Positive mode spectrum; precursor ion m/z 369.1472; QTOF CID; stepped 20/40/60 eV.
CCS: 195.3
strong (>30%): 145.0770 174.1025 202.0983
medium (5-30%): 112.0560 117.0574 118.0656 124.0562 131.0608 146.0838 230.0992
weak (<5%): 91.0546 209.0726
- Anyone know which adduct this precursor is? [M+H]+
- Formula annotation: C18H17FN6O2
- Write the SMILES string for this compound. Cc1ccccc1-c1nnn(CC(=O)NCC(=O)Nc2ccc(F)cc2)n1
